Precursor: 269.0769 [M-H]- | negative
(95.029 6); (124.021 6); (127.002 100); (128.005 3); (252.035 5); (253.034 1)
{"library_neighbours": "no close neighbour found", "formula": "C12H15FN2O2S", "fragments": "127.002 C6H4FS-; 95.029 C6H4F-", "groups": "amide, imide, urea, thioether, benzene ring, aryl fluoride", "smiles": "CC(C)C(Sc1ccccc1F)C(=O)NC(N)=O", "name": "{2-[(2-fluorophenyl)sulfanyl]-3-methylbutanoyl}urea", "instrument": "Bruker timsTOF Pro 2", "collision_energy": "40 eV", "ccs": "161.0"}
